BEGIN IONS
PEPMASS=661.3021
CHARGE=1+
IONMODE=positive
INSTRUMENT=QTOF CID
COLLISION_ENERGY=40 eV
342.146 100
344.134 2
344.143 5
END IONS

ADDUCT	[2M+Na]+
FORMULA	C13H25N3O4S
FRAGMENTS	342.146 C13H25N3NaO4S+
